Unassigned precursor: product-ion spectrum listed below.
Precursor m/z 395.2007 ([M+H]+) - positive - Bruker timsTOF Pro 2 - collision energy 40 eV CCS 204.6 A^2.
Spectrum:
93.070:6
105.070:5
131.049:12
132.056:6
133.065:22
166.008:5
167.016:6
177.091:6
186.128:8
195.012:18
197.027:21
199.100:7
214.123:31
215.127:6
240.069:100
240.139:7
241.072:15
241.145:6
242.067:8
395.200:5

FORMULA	C20H30N2O4S
SMILES	CCOC1CC2(CCN(C(=O)c3cc(C)c(C)c(S(=O)(=O)N(C)C)c3)C2)C1
